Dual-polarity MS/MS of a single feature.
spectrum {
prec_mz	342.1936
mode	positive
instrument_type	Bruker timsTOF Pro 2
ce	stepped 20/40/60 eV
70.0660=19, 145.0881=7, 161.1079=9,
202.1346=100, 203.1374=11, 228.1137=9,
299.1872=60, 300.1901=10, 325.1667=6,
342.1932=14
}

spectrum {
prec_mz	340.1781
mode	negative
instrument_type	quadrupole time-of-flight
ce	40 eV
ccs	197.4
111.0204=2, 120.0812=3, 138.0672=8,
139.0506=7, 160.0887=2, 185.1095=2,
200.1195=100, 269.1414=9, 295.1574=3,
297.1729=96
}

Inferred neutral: 341.1863 from 342.1936 as [M+H]+; 341.1854 from 340.1781 as [M-H]-
Top-ranked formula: C18H23N5O2. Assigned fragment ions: from the [M-H]- precursor, 297.1729 C17H21N4O-; 269.1414 C15H17N4O-; 200.1195 C12H14N3-; 139.0506 C6H7N2O2-; 138.0672 C6H8N3O-. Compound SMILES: Cc1cc(C)cc(-n2nc(NC(=O)C3CCCN3C(N)=O)cc2C)c1.
